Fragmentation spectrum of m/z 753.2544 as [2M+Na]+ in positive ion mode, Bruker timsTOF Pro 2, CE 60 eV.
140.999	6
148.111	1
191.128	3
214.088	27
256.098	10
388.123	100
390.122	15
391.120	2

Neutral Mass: 365.1331
Formula: C15H27NO5S2
Precursor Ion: C30H54N2NaO10S4+
Smiles: CCCCN(C(=O)CS(=O)(=O)C1CCCC1)C1CCS(=O)(=O)C1
